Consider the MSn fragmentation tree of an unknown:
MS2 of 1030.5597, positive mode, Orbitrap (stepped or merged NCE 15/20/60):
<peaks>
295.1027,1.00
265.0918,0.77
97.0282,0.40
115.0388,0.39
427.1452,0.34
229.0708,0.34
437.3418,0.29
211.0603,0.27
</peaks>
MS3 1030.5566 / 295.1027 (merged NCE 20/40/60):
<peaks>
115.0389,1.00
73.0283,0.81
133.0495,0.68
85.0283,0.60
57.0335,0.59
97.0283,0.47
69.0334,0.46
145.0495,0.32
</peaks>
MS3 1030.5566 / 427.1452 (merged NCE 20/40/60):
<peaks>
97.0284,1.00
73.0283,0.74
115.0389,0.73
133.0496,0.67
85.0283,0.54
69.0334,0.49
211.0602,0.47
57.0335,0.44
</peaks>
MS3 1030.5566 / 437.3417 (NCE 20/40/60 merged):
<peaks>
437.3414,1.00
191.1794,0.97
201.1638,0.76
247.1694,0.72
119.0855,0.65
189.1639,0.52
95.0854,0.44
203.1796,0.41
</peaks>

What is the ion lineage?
C51H84NO20+, minus C40H65NO11 gives C11H19O9+
C51H84NO20+, minus C21H39NO18 gives C30H45O2+
adduct: [M+NH4]+
formula: C51H80O20
class: Prenol lipids / Terpene glycosides
smiles: C=C1CCC2(C(=O)O)CCC3(C)C(=CCC4C5(C)CCC(OC6OC(COC7OCC(O)C(OC8OCC(O)C(O)C8O)C7O)C(OC7OCC(O)C(O)C7O)C(O)C6O)C(C)(C)C5CCC43C)C2C1C
